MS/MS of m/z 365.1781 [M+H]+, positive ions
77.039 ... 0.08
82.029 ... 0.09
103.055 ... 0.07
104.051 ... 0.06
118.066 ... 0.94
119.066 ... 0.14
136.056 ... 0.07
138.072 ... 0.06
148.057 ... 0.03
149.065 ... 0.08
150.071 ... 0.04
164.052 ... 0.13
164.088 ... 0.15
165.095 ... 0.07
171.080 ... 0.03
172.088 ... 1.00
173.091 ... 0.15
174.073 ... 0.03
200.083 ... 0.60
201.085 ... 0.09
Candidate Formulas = C21H21FN4O (+2.4 ppm), C17H26F2O6 (+3.0 ppm), C10H27ClF2N8S (-7.6 ppm), C19H31Cl2FO (-7.6 ppm); 66 CHNOPSFCl formulas within 10 ppm
Formula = C21H21FN4O
Fragments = 200.083 C11H10N3O+; 164.088 C10H11FN+; 164.052 C9H7FNO+; 82.029 C4H4NO+; 77.039 C6H5+
Diagnostic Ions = 77.039 = phenyl
Smiles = Cc1cc(F)cc2c1N(C(=O)Cc1nnc(-c3ccccc3)n1C)CCC2
Name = 1-(6-fluoro-8-methyl-1,2,3,4-tetrahydroquinolin-1-yl)-2-(4-methyl-5-phenyl-4H-1,2,4-triazol-3-yl)ethan-1-one
Instrument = Bruker timsTOF Pro 2
Collision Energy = 60 eV
Ccs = 191.0
